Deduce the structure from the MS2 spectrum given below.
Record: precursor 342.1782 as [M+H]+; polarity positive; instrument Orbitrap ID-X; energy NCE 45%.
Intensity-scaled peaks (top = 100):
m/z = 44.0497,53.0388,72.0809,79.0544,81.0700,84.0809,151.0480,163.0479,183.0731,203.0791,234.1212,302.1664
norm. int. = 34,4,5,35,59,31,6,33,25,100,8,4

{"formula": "C17H22F3N3O", "name": "N-methyl-N-{[2-(trifluoromethyl)-5H,6H,7H,8H-imidazo[1,2-a]pyridin-6-yl]methyl}hept-6-ynamide", "smiles": "C#CCCCCC(=O)N(C)CC1CCc2nc(C(F)(F)F)cn2C1"}
